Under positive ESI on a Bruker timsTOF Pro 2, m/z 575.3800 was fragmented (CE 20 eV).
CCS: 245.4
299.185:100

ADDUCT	[2M+Na]+
FORMULA	C15H24N4O
FRAGMENTS	299.185 C15H24N4NaO+
